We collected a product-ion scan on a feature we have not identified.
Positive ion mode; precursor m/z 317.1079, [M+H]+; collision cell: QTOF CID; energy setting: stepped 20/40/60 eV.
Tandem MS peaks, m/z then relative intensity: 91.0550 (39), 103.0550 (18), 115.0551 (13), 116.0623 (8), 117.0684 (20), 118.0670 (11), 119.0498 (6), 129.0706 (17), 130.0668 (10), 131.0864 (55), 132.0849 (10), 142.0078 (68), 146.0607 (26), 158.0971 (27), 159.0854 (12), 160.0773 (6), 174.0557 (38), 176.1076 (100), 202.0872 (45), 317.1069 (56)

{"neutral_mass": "316.0994", "fragments": "202.0872 C12H12NO2+; 176.1076 C11H14NO+; 174.0557 C10H8NO2+; 158.0971 C11H12N+; 146.0607 C9H8NO+; 142.0078 C4H4N3OS+; 131.0864 C10H11+; 91.0550 C7H7+", "formula": "C15H16N4O2S", "rdbe": "10", "groups": "urea, benzene ring, pyrrolidine", "smiles": "Cc1nnc(NC(=O)N2CCC3(C2)OCc2ccccc23)s1", "name": "N-(5-methyl-1,3,4-thiadiazol-2-yl)-3H-spiro[2-benzofuran-1,3'-pyrrolidine]-1'-carboxamide"}
